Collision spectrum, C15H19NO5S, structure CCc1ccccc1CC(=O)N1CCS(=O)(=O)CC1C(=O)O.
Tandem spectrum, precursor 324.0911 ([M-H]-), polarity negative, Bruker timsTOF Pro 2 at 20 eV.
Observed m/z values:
119.086,18(C9H11-) 134.028,27(C4H8NO2S-) 178.018,12(C5H8NO4S-) 188.108,100(C12H14NO-) 280.101,5(C14H18NO3S-)
Ion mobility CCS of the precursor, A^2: 249.2
